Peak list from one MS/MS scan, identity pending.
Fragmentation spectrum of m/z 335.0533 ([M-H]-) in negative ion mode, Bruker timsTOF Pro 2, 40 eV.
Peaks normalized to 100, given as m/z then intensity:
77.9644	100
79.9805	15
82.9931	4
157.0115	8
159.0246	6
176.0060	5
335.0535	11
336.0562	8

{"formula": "C15H16N2O3S2", "smiles": "NS(=O)(=O)c1cc(C(=O)N(CC2CC2)c2ccccc2)cs1", "name": "N-(cyclopropylmethyl)-N-phenyl-5-sulfamoylthiophene-3-carboxamide"}
